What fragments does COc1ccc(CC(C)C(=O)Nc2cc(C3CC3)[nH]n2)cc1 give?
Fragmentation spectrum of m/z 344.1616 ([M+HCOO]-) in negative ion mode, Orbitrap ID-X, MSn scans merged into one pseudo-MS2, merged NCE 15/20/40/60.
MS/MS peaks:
	41.014	2%
	65.014	3% = C3HN2-
	66.035	3% = C4H4N-
	119.050	5% = C8H7O-
	122.072	96% = C6H8N3-
	133.066	2% = C9H9O-
	145.030	3%
	148.052	26% = C7H6N3O-
	177.091	5%
	268.109	4% = C15H14N3O2-
	298.156	100% = C17H20N3O2-
